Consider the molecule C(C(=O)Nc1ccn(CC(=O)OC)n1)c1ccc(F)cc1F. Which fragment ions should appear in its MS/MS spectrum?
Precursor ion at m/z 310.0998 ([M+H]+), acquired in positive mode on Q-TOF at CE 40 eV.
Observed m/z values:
127.0358 = 999
96.0558 = 696
156.0770 = 55
69.0449 = 24
